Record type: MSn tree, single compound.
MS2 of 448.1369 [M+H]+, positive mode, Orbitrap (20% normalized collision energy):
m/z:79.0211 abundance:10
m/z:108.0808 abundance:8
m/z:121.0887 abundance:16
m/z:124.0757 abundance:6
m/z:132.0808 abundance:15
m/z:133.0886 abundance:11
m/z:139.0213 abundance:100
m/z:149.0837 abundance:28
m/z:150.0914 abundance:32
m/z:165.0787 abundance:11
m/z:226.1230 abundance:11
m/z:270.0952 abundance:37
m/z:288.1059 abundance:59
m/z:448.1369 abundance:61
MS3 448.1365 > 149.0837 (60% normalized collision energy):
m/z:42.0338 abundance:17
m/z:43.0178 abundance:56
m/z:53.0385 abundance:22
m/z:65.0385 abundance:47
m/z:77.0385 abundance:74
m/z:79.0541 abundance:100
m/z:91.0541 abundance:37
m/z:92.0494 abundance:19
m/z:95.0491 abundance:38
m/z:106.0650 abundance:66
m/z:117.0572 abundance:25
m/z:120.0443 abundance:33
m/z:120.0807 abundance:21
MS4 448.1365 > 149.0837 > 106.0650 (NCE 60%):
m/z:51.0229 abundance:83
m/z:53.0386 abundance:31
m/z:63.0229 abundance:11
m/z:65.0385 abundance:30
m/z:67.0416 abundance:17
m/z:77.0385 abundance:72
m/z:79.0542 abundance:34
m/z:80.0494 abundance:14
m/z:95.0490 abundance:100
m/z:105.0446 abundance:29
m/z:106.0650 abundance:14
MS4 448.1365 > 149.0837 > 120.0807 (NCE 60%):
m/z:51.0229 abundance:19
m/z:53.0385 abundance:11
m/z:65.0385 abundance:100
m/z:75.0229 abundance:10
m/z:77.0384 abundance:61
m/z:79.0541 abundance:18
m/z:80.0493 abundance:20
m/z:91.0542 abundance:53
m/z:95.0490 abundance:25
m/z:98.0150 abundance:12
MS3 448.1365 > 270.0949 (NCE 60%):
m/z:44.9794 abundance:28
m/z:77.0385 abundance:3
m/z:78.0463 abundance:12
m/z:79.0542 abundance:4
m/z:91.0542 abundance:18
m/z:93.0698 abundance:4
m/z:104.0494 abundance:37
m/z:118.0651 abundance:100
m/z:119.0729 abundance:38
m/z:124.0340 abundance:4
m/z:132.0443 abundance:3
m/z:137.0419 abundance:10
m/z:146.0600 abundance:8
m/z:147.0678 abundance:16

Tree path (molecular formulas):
C21H26N3O4S2+ -(C5H10N2O3S)-> C16H16NOS+
Q: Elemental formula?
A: C21H25N3O4S2
Q: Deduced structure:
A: Cc1ccc(S(=O)(=O)N(C)c2c(C)ccc(S(=O)(=O)n3nc(C)cc3C)c2C)cc1
